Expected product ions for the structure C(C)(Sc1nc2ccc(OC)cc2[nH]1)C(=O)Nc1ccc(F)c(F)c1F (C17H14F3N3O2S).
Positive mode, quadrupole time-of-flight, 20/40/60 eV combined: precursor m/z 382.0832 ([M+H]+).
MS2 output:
large [>30%] at m/z 165.012 [C7H5N2OS+] / 179.028 [C8H7N2OS+] / 180.035 / 181.043 [C8H9N2OS+] / 207.059 [C10H11N2OS+] / 235.054 [C11H11N2O2S+] / 382.084 [C17H15F3N3O2S+].
medium [5-30%] at m/z 174.053 [C8H7F3N+].
CCS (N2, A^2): 188.5
